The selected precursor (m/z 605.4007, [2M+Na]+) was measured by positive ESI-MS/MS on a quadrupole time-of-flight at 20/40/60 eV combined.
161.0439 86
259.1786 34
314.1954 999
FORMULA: C15H25N5O
SMILES: CCn1cc(NC(=O)N2CC3CCC(C)(C2)C3(C)C)nn1
